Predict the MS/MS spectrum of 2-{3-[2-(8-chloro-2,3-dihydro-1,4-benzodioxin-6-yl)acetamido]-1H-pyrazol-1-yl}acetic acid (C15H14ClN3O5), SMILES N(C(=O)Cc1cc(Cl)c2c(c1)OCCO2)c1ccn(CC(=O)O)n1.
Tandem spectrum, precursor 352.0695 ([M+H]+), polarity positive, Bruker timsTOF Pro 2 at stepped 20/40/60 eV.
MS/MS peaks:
peak 91.055 53
peak 96.056 236
peak 111.000 25
peak 142.062 148
peak 155.026 71
peak 157.006 138
peak 165.011 45
peak 183.021 999
peak 334.060 97
peak 352.070 584
